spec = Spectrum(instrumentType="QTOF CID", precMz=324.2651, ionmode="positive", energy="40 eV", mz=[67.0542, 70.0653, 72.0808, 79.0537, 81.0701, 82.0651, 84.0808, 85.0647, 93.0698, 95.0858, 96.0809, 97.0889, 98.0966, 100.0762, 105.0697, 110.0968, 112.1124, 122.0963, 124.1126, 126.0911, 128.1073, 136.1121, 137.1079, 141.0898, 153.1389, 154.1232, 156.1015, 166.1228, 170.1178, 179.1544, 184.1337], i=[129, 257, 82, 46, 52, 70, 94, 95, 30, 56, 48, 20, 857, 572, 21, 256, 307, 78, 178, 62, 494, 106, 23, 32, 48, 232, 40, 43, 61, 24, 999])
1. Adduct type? [M+H]+
2. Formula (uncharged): C18H33N3O2
3. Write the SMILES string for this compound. CC1CC(NCC2(CO)COCC3(CCC3)N2C)CN1C1CC1
